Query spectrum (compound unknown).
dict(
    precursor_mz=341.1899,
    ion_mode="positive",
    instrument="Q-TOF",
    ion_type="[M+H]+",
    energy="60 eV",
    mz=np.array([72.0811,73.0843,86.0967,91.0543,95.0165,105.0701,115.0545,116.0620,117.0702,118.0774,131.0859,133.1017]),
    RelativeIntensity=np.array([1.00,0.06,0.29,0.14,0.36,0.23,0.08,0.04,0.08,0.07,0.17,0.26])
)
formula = C17H28N2O3S
smiles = CCN(C(=O)NCCc1ccc(C)cc1C)C(C)CS(C)(=O)=O
name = 1-[2-(2,4-dimethylphenyl)ethyl]-3-ethyl-3-(1-methanesulfonylpropan-2-yl)urea
